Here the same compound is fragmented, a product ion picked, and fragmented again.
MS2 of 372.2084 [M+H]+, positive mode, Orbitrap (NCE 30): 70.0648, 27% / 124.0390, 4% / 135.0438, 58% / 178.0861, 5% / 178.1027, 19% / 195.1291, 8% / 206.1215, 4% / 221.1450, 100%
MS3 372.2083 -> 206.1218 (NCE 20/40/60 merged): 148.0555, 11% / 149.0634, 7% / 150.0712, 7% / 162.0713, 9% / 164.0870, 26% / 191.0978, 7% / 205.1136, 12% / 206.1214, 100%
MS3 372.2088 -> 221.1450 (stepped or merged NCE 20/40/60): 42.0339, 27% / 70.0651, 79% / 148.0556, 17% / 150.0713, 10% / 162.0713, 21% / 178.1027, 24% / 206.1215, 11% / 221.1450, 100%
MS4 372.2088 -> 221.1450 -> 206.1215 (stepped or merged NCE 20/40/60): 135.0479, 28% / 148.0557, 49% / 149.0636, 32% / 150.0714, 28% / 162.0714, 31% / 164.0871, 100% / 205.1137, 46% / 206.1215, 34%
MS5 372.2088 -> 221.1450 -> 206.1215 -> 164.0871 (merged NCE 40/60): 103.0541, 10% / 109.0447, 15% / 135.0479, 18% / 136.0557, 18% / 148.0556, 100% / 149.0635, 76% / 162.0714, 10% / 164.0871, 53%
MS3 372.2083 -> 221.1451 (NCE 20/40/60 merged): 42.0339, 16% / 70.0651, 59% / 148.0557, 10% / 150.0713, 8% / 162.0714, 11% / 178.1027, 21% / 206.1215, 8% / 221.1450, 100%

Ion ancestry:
C21H27FN3O2+ -(C9H12NO2)-> C12H15FN2+
C21H27FN3O2+ -(C8H9NO2)-> C13H18FN2+ -(CH3)-> C12H15FN2+ -(C2H4N)-> C10H11FN+
Provide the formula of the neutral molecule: C21H26FN3O2. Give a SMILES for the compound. COc1ccccc1C(=O)NC(C)c1cc(F)ccc1N1CCN(C)CC1.
